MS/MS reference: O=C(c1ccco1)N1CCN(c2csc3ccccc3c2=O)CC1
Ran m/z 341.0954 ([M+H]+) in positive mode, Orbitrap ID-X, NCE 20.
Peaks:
[
138.0544[0.08]
165.0653[0.02]
341.0952[1.00]
]
